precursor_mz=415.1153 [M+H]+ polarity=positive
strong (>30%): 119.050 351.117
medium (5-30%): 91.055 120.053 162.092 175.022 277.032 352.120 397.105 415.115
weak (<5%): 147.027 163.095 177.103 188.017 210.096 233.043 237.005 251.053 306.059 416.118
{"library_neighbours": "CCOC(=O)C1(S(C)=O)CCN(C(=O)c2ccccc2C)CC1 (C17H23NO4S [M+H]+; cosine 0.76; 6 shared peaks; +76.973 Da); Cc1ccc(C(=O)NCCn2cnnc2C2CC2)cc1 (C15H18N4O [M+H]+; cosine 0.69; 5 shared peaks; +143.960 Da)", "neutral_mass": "414.1072", "candidate_formulas": "C14H27F4O3PS2 (+1.2 ppm), C21H22N2O3S2 (+2.0 ppm), C12H20ClF5N4O4 (-3.1 ppm), C12H24Cl2N8O2S (-9.6 ppm); 232 CHNOPSFCl formulas within 10 ppm", "formula": "C21H22N2O3S2", "groups": "amide; benzene ring; thiophene", "smiles": "CCNC(=O)c1cccc(CNC(=O)c2sc3ccccc3c2CS(C)=O)c1", "name": "N-{[3-(ethylcarbamoyl)phenyl]methyl}-3-(methanesulfinylmethyl)-1-benzothiophene-2-carboxamide", "instrument": "Bruker timsTOF Pro 2", "collision_energy": "20/40/60 eV combined", "ccs": "195.3"}
